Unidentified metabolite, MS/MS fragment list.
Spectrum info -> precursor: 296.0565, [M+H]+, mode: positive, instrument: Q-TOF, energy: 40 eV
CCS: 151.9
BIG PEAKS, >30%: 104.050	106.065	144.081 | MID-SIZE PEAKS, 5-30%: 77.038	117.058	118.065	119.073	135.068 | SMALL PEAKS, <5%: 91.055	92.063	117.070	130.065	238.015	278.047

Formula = C11H12F3NO3S
Smiles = O=S(=O)(c1ccccc1N1CCC(O)C1)C(F)(F)F
